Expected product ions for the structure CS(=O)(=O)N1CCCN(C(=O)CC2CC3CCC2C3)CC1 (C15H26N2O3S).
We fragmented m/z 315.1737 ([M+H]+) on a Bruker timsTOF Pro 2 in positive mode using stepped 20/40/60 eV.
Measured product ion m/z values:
95.0865 6 C7H11+
99.0926 5 C5H11N2+
101.1083 9 C5H13N2+
109.1023 22 C8H13+
137.0970 4 C9H13O+
179.0857 100
315.1743 50 C15H27N2O3S+
